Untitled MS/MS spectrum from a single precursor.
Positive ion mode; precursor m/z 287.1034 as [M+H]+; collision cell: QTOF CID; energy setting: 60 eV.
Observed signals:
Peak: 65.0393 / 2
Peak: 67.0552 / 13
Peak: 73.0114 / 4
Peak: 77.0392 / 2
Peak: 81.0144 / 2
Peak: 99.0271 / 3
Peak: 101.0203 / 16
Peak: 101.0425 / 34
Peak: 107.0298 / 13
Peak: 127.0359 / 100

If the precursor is [M+H]+, then M = 287.1034 - 1.0073 = 286.0961 Da.
Accurate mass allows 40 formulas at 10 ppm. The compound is C13H16F2N2OS (+3.4 ppm, 6 rings plus double bonds).
Fragment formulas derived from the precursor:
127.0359 C7H5F2+, loss of C6H12N2OS
101.0425 C5H9S+, loss of C8H8F2N2O
73.0114 C3H5S+, loss of C10H12F2N2O
67.0552 C5H7+, loss of C8H10F2N2OS
Cleaved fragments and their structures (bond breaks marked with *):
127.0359 *Cc1cc(F)ccc1F
101.0425 *C1CCSCC1
The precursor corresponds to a C13H16F2N2OS species with structure O=C(NCc1cc(F)ccc1F)NC1CCSCC1.
